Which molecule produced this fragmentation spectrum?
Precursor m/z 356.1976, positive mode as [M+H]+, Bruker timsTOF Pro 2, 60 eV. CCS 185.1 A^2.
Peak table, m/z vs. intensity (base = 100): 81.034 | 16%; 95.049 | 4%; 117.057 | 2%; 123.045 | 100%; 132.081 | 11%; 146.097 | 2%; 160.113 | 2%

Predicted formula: C20H25N3O3
Annotation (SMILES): Cc1cc(C(=O)NCC(=O)NCCN2CCCc3ccccc32)c(C)o1
